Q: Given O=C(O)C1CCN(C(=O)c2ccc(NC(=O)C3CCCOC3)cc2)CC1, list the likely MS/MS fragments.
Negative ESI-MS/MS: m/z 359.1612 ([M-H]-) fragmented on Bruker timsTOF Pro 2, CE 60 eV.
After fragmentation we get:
strong (>30%): 92.051 128.072 204.103
medium (5-30%): 99.045 160.077 201.104 203.095 203.119 272.128 284.129 313.157
weak (<5%): 107.038 118.030 152.072 157.052 174.093 258.111 259.109 270.116 315.174
